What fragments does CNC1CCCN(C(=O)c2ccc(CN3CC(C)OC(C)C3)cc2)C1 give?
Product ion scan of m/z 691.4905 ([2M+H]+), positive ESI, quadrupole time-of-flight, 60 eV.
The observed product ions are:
m/z;Abund;ion
232.135;100;C14H18NO2+
232.124;34;
139.085;31;C7H11N2O+
346.250;27;C20H32N3O2+
231.148;10;C14H19N2O+
315.205;7;C19H27N2O2+
113.107;5;C6H13N2+
